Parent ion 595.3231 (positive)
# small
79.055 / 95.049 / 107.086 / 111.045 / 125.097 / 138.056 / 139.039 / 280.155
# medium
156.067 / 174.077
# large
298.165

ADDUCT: [2M+H]+
FORMULA: C15H23NO5
FRAGMENTS: 298.165 C15H24NO5+; 174.077 C7H12NO4+; 156.067 C7H10NO3+; 107.086 C8H11+
NAME: (3R,4S,5R)-3,4,5-trihydroxy-N-(octahydro-1-benzofuran-4-yl)cyclohex-1-ene-1-carboxamide
SMILES: O=C(NC1CCCC2OCCC12)C1=CC(O)C(O)C(O)C1
INSTRUMENT: Bruker timsTOF Pro 2
COLLISION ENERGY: stepped 20/40/60 eV
CCS: 243.9
